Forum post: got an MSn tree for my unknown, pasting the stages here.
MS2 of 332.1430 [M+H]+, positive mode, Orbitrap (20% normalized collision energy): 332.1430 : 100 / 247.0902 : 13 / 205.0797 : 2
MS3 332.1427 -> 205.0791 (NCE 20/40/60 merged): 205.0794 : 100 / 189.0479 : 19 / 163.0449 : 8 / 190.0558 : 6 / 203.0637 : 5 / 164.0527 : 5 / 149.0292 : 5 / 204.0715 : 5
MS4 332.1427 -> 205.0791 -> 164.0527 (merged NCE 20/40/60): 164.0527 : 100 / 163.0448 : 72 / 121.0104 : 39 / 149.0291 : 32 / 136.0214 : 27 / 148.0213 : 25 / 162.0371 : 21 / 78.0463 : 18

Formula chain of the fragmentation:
C17H22N3O2S+ -(C6H9NO2)-> C11H13N2S+ -(C2H3N)-> C9H10NS+
formula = C17H21N3O2S
smiles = CCc1cccc2sc(N3CCOC(C(=O)NC4CC4)C3)nc12
name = N-cyclopropyl-4-(4-ethyl-1,3-benzothiazol-2-yl)morpholine-2-carboxamide
